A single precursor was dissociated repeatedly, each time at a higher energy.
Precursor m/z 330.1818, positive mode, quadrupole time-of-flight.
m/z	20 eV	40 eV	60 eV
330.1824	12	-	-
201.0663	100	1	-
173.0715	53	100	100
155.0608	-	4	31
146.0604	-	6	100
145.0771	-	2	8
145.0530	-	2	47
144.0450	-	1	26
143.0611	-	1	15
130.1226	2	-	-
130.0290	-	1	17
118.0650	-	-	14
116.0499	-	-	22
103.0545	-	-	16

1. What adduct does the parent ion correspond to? [M+H]+
2. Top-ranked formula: C18H23N3O3
3. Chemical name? N-ethyl-2-(4-methyl-1-oxo-1,2-dihydrophthalazin-2-yl)-N-[(oxolan-3-yl)methyl]acetamide
4. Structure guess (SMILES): CCN(CC1CCOC1)C(=O)Cn1nc(C)c2ccccc2c1=O
